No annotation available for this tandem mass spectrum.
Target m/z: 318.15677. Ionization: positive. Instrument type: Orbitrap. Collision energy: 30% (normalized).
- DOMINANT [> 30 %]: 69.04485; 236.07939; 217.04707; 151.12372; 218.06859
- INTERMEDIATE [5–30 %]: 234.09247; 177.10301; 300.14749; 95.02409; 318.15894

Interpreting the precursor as [M+H]+ gives M = 318.15677 - 1.0073, i.e. 317.1495 Da.
5 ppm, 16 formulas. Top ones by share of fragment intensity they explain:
C8H25ClN7O2P -0.3 ppm, 49%
C15H19N5O3 +2.2 ppm, 76%
C13H21F2N5S +2.9 ppm, 55%
C11H23F3N3O2P +4.7 ppm, 55%
C10H20ClN9O +4.9 ppm, 76%
Equal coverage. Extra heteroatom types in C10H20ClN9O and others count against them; C15H19N5O3 stands (+2.2 ppm, RDBE 9).
Main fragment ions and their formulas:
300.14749 C15H18N5O2+, loss of water (H2O)
236.07939 C9H10N5O3+, loss of C6H10
177.10301 C10H13N2O+, loss of C5H7N3O2
151.12372 C9H15N2+, loss of C6H5N3O3
95.02409 C4H3N2O+, loss of C11H17N3O2
69.04485 C3H5N2+, loss of C12H15N3O3
Cleaved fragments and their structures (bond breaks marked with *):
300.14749 *C(=O)Cn1ccc(NC(=O)c2cnn(C3CCCCC3)c2)n1
236.07939 *n1cc(C(=O)Nc2ccn(CC(=O)O)n2)cn1
177.10301 *C(=O)c1cnn(C2CCCCC2)c1
151.12372 *c1cnn(C2CCCCC2)c1
Correct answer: O=C(O)Cn1ccc(NC(=O)c2cnn(C3CCCCC3)c2)n1 with formula C15H19N5O3
